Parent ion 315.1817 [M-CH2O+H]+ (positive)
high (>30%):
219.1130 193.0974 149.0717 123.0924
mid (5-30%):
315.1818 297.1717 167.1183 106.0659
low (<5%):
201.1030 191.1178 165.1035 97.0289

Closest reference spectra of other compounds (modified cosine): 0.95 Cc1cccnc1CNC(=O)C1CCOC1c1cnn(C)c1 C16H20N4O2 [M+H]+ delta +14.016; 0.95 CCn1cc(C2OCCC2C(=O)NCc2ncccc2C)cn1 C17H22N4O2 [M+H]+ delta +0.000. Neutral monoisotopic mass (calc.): 344.1848. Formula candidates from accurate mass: C18H24N4O3 (+0.4 ppm), C15H28N4O3S (-9.4 ppm), C14H28N6S2 (+9.6 ppm); 43 CHNOPSFCl formulas within 10 ppm. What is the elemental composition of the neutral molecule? C18H24N4O3. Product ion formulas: 297.1717 C17H21N4O+, 167.1183 C9H15N2O+, 149.0717 C8H9N2O+, 123.0924 C7H11N2+, 106.0659 C7H8N+. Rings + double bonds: 9. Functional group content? amide, methoxy, tertiary amine, pyridine, pyrrolidine, pyrimidine. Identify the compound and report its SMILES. C1C(OC)CN(C)C1CN(C)C(=O)c1cnc2cc(C)ccn2c1=O. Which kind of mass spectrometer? Bruker timsTOF Pro 2. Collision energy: 20 eV. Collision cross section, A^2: 169.0.
